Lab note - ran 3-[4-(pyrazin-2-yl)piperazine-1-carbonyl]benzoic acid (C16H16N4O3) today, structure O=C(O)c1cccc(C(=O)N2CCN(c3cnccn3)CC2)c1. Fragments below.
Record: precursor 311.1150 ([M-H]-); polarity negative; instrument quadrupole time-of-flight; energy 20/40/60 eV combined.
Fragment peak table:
93.0460,112 = C5H5N2-; 94.0414,30 = C4H4N3-; 118.0405,20 = C6H4N3-; 119.0497,21; 120.0565,569 = C6H6N3-; 128.0506,20 = C9H6N-; 146.0611,179 = C9H8NO-; 238.0988,47 = C14H12N3O-; 240.1148,144; 267.1261,701 = C15H15N4O-; 311.1160,999 = C16H15N4O3-
Ion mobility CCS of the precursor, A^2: 183.7
